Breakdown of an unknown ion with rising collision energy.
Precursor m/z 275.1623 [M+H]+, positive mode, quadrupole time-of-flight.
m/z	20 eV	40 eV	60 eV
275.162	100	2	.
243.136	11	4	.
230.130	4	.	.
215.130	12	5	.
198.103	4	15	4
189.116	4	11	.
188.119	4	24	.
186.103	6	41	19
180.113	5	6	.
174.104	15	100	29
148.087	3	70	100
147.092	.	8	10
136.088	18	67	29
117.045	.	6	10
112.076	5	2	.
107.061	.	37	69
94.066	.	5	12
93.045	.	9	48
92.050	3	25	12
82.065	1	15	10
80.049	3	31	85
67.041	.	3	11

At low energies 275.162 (C13H19N6O+) dominates the spectrum; 148.087 (C8H10N3+) does so at high energies.
FRAGMENTS: 243.136 C12H15N6+, 188.119 C11H14N3+, 186.103 C11H12N3+, 174.104 C10H12N3+, 148.087 C8H10N3+, 147.092 C9H11N2+, 136.088 C7H10N3+, 117.045 C7H5N2+
FORMULA: C13H18N6O
NAME: 2-[(3S,4S)-3-methoxy-4-(1H-1,2,3-triazol-4-yl)pyrrolidin-1-yl]-4,5-dimethylpyrimidine
SMILES: COC1CN(c2ncc(C)c(C)n2)CC1c1c[nH]nn1
